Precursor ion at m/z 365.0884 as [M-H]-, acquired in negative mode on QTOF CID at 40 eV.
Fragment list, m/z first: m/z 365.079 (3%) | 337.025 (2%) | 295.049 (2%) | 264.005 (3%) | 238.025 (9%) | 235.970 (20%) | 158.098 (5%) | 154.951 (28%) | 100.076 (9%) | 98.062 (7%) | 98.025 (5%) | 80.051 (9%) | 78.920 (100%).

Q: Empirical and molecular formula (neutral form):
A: C17H23BrN2O2
Q: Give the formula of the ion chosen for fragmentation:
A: C17H22BrN2O2-
Q: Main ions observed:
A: 238.025 C11H13BrN-, 158.098 C11H12N-, 154.951 C6H4Br-, 100.076 C5H10NO-, 98.062 C5H8NO-, 98.025 C4H4NO2-, 80.051 C5H6N-, 78.920 Br-
Q: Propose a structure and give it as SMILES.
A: CC1(O)CCN(C(=O)NC(c2ccc(Br)cc2)C2CCC2)C1
Q: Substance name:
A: N-[(4-bromophenyl)(cyclobutyl)methyl]-3-hydroxy-3-methylpyrrolidine-1-carboxamide
